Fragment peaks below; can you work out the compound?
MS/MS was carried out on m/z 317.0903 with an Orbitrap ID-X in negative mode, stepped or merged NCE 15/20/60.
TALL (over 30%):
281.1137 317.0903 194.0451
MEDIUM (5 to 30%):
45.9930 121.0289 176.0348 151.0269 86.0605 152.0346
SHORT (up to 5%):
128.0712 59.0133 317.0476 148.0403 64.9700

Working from [M+Cl]-: M = 317.0903 - 34.9694 = 282.1209 Da.
My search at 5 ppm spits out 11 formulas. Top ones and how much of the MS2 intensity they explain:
C8H19ClN6O3 +0.6 ppm, 81%
C11H20F2N2O2S -1.6 ppm, 93%
C13H18N2O5 -2.4 ppm, 95%
C14H19FN2OS +2.4 ppm, 45%
C9H14F4N6 -2.5 ppm, 48%
The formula C13H18N2O5 best accounts for the observed fragments, at -2.4 ppm and RDBE 6.
Main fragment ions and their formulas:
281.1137 C13H17N2O5-, loss of hydrogen chloride (ClH)
194.0451 C9H8NO4-, loss of C4H10ClNO
176.0348 C9H6NO3-, loss of C4H12ClNO2
152.0346 C7H6NO3-, loss of C6H12ClNO2
121.0289 C7H5O2-, loss of C6H13ClN2O3
86.0605 C4H8NO-, loss of C9H10ClNO4
45.9930 NO2-, loss of C13H18ClNO3
Each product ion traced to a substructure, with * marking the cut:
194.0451 *C(CO)C(O)c1ccc([N+](=O)[O-])cc1
152.0346 *C(O)c1ccc([N+](=O)[O-])cc1
86.0605 *NC(=O)C(C)C
The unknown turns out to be Corynecin III; its formula is C13H18N2O5 and its SMILES is CC(C)C(=O)NC(CO)C(O)c1ccc([N+](=O)[O-])cc1.
State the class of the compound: Benzenoids > Benzene and substituted derivatives
